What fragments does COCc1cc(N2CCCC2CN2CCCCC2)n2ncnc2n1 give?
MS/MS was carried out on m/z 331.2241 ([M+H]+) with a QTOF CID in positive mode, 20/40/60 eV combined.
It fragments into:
98.097 | 4; 120.081 | 7; 124.113 | 6; 133.052 | 3; 152.108 | 5; 161.070 | 4; 186.078 | 5; 192.089 | 21; 214.109 | 7; 215.116 | 10; 218.104 | 5; 246.135 | 75; 331.225 | 100
CCS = 181.0
